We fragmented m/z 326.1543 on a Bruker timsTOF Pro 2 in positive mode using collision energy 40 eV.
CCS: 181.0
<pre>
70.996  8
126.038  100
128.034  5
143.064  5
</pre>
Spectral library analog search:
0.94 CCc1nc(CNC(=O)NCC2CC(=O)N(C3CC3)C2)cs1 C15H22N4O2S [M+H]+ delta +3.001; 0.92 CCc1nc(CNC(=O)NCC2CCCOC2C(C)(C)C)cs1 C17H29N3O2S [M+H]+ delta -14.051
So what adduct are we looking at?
[M+H]+
Possible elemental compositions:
C14H28ClNO3S (-2.5 ppm), C15H23N3O3S (+3.1 ppm), C12H19N7O4 (-8.7 ppm); 36 CHNOPSFCl formulas within 10 ppm
What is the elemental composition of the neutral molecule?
C15H23N3O3S
Q: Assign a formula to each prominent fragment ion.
143.064 C6H11N2S+, 126.038 C6H8NS+
Suggested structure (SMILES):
CCc1nc(CNC(=O)NC2CCOC3(CCOC3)C2)cs1
